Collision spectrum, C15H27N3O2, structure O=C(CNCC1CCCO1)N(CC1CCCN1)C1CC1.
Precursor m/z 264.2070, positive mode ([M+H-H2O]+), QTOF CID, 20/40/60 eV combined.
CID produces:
over 30%: m/z 151.124, 264.208
5 to 30%: m/z 70.066, 109.076, 84.081, 114.092
up to 5%: m/z 111.092, 82.065, 96.081
